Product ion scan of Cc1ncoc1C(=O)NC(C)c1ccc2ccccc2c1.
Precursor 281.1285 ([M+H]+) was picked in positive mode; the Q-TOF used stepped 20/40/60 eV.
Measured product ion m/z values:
# STRONG, over 30%
127.0510 [C5H7N2O2+], 281.1287 [C17H17N2O2+], 84.0448 [C4H6NO+], 155.0859 [C12H11+]
# MEDIUM, 5 to 30%
153.0692 [C12H9+], 154.0770 [C12H10+], 129.0691 [C10H9+], 110.0245 [C5H4NO2+], 115.0546
# WEAK, up to 5%
152.0632 [C12H8+]
CCS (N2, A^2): 178.6
